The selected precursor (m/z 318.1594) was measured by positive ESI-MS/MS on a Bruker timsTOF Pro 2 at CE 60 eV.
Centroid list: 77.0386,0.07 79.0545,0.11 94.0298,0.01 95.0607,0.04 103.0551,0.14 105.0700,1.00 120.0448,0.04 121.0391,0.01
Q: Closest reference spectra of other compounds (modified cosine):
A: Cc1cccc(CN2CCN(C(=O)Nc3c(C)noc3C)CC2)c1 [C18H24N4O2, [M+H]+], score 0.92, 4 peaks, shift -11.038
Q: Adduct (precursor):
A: [M+H]+
Q: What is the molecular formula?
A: C20H19N3O
Q: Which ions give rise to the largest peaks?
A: 120.0448 C7H6NO+; 105.0700 C8H9+; 103.0551 C8H7+; 79.0545 C6H7+; 77.0386 C6H5+
Q: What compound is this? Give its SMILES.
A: Cc1ccccc1CNc1ccc(C(=O)Nc2cccnc2)cc1
